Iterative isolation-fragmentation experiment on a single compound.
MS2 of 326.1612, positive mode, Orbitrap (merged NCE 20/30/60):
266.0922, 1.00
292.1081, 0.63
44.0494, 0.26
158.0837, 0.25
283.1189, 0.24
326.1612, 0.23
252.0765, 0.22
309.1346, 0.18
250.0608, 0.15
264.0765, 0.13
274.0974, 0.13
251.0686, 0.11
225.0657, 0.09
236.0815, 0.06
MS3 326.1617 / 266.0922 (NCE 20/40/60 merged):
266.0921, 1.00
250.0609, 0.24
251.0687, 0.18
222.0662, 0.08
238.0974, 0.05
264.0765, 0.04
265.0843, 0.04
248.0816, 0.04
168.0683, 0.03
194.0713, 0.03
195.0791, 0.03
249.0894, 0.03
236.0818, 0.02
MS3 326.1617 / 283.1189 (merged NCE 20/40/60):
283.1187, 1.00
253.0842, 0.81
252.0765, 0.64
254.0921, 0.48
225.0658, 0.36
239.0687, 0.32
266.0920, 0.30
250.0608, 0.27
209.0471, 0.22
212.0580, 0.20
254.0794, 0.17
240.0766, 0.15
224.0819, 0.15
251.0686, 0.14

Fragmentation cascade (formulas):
C17H20N5O2+, minus C2H8N2 gives C15H12N3O2+
C17H20N5O2+, minus C2H5N gives C15H15N4O2+
ADDUCT	[M+H]+
FORMULA	C17H19N5O2
SMILES	NCCNc1ccc(NCCN)c2c1C(=O)c1ccncc1C2=O
NAME	Pixantrone
